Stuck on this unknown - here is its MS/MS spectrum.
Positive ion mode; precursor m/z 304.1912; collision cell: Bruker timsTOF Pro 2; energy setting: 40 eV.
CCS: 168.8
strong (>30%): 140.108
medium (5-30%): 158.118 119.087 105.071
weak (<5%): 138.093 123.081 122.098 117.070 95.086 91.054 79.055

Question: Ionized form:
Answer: [M+H]+
Question: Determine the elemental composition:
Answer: C18H25NO3
Question: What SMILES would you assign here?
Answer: Cc1ccc(CCC(=O)N2CCCCC2CCC(=O)O)cc1
